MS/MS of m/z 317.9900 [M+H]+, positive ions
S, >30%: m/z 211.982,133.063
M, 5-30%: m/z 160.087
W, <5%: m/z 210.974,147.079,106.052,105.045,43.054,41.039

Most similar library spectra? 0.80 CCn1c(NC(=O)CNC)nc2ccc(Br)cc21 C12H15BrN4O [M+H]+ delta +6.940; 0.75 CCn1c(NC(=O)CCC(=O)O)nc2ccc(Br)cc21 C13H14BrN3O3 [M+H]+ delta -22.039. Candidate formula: C10H12BrN3O2S. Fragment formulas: 211.982 C7H7BrN3+, 133.063 C7H7N3+, 43.054 C3H7+. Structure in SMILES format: CC(C)S(=O)(=O)n1c(N)nc2ccc(Br)cc21. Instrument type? Orbitrap ID-X. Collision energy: NCE 60%.
